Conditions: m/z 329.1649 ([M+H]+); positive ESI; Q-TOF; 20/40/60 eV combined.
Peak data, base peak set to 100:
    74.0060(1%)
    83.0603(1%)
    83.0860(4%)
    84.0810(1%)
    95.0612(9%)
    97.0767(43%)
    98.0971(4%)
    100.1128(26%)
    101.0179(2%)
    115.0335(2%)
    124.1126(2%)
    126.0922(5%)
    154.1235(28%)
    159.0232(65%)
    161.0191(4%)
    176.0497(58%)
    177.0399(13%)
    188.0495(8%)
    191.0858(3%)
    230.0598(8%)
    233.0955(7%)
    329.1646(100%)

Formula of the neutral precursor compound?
C14H24N4O3S
Structure, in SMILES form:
Cc1nc(S(=O)(=O)NCCC(=O)N2CCCC(C)C2)cn1C
